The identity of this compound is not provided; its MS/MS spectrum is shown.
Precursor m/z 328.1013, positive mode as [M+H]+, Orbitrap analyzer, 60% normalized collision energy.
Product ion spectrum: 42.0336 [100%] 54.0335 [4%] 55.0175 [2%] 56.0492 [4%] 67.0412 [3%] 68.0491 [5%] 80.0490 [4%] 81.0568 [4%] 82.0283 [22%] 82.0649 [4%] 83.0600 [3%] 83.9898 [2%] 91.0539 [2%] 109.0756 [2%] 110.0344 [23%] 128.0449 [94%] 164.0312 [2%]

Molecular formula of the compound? C13H12F3N5O2. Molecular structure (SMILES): C1C(Oc2ccnc(C(F)(F)F)c2)CN1C(=O)c1cn(C)nn1.
